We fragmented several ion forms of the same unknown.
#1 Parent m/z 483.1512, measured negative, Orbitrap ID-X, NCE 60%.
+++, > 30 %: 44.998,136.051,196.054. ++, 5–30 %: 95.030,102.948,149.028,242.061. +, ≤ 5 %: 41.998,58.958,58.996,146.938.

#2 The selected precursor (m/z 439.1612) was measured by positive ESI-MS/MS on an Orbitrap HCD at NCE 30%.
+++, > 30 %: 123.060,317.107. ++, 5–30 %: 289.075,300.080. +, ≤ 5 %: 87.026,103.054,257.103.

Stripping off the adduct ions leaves 438.1530 from 483.1512 as [M+HCOO]-, 438.1539 from 439.1612 as [M+H]+.
formula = C23H23FN4O2S
fragments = from the [M+H]+ precursor, 317.107 C15H17N4O2S+, 300.080 C15H14N3O2S+, 289.075 C13H13N4O2S+, 257.103 C13H13N4O2+, 123.060 C8H8F+
class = Benzenoids > Benzene and substituted derivatives > Benzoic acids and derivatives
smiles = CC(NC(=O)c1ccc(Oc2nccnc2N2CCSCC2)cc1)c1ccc(F)cc1
